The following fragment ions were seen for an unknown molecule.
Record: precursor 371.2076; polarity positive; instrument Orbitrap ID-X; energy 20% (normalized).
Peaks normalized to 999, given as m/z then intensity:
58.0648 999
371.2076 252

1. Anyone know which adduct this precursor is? [M+H]+
2. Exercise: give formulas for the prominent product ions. 58.0648 C3H8N+
3. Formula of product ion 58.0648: C3H8N+
4. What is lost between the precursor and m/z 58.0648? C17H19N3O3
5. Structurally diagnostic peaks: 58.0648 = dimethyliminium
6. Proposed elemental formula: C20H26N4O3
7. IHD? 10
8. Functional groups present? amide; tertiary amine; benzene ring; pyridine
9. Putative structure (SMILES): CC(C)c1cc(C(=O)Nc2ccc(NC(=O)CCN(C)C)cc2)cc(=O)[nH]1
